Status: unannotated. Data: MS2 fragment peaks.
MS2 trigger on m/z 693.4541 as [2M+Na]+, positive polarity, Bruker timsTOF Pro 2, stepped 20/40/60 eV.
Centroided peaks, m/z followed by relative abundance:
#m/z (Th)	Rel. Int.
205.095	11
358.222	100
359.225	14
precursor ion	C34H58N10NaO4+
formula	C17H29N5O2
groups	amide, urea, pyrazole
smiles	CCCN(Cc1cnn(C)c1)C(=O)NC1CCC(C(=O)NC)CC1
